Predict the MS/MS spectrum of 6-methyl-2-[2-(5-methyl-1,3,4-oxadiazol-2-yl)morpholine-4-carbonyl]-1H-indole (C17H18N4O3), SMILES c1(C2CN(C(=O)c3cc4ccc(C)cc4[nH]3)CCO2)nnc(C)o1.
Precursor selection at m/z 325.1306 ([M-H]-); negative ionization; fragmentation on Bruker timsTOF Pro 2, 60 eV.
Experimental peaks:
68.0146 37 [C3H2NO-]
83.0249 27 [C3H3N2O-]
129.0584 371 [C9H7N-]
130.0664 999 [C9H8N-]
155.0607 75 [C10H7N2-]
CCS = 177.8
